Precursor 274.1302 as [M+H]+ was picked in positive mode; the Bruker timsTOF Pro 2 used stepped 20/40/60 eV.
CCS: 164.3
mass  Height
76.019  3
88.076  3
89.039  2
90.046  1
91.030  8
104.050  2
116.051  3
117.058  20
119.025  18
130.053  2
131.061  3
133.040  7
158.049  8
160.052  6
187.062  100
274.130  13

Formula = C13H15N5O2
Smiles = n1(-c2ccc(NC(=O)N3CCOCC3)cn2)cccn1
